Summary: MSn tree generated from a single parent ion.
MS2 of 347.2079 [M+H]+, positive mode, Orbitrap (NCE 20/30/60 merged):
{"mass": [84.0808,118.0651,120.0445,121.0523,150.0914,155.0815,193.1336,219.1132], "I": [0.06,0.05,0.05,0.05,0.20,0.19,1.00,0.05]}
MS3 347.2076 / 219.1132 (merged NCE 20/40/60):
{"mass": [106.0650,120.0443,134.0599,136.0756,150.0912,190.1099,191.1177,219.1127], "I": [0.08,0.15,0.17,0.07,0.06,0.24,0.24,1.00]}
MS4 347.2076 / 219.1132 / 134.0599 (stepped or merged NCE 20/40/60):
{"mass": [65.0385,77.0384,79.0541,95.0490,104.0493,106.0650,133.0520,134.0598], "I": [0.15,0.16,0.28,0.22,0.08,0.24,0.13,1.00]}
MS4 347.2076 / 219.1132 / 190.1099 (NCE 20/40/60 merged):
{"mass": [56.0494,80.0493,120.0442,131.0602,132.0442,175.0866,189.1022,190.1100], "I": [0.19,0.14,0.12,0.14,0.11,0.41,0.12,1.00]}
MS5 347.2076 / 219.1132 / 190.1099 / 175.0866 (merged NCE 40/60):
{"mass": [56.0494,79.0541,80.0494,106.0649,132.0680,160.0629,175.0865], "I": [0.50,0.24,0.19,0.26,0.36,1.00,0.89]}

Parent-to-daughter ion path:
C18H27N4O3+, minus C6H12N2O gives C12H15N2O2+, minus C4H7NO gives C8H8NO+
C18H27N4O3+, minus C6H12N2O gives C12H15N2O2+, minus CHO gives C11H14N2O+, minus CH3 gives C10H11N2O+
Question: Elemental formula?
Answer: C18H26N4O3
Question: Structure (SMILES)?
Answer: COc1ccccc1N1CCN(C(=O)NC2CCCCNC2=O)CC1
